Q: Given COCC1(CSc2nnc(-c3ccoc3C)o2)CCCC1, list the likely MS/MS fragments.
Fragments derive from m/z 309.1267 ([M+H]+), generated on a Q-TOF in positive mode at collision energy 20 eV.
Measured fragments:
95.087 (88, C7H11+), 113.007 (3), 127.113 (12, C8H15O+), 140.017 (5), 149.035 (4, C7H5N2O2+), 183.023 (100), 309.128 (27, C15H21N2O3S+)
CCS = 170.8
